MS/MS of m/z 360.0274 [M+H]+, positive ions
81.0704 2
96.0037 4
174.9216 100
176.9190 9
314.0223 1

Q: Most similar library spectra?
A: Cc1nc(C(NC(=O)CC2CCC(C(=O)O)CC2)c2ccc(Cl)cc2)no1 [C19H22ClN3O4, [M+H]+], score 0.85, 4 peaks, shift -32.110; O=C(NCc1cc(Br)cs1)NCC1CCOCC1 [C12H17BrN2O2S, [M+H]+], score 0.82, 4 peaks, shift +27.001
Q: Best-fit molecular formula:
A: C14H18BrNO3S
Q: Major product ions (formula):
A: 174.9216 C5H4BrS+; 96.0037 C5H4S+
Q: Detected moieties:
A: carboxylic acid, amide, thiophene, aryl bromide
Q: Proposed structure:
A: CN(Cc1csc(Br)c1)C(=O)C1CCCC(C(=O)O)C1
Q: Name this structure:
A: 3-{[(5-bromothiophen-3-yl)methyl](methyl)carbamoyl}cyclohexane-1-carboxylic acid
Q: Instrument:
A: Bruker timsTOF Pro 2
Q: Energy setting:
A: 40 eV
Q: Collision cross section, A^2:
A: 174.2
